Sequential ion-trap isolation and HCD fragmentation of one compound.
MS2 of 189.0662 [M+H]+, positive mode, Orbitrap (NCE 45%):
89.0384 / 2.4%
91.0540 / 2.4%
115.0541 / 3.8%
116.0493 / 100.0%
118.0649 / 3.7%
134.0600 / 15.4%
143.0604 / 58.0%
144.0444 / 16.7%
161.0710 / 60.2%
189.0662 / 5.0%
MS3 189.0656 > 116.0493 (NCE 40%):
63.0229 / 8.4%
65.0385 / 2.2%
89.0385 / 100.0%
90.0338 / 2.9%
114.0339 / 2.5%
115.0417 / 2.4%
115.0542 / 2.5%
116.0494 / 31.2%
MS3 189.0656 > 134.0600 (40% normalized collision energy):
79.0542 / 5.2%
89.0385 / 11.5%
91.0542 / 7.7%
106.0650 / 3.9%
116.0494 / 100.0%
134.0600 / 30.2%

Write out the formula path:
C10H9N2O2+ -(C2HNO)-> C8H8NO+
Q: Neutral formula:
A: C10H8N2O2
Q: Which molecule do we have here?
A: 2-(1H-imidazol-2-yl)benzoic acid
Q: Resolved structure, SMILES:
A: c1c[nH]c(-c2ccccc2C(=O)O)n1
